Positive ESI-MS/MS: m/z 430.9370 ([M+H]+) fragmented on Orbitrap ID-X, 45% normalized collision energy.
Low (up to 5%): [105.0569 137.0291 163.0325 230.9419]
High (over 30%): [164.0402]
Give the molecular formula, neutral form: C14H11IN2O2S2. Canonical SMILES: Cc1cccc2sc(NS(=O)(=O)c3ccc(I)cc3)nc12.
